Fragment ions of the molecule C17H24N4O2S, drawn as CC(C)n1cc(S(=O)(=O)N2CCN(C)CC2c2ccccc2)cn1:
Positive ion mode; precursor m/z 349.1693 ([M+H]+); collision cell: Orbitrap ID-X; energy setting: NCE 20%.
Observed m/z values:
133.089 2.1% | 134.096 5.5% | 175.123 2.4% | 176.131 8.5% | 216.080 6.0% | 349.169 100.0%
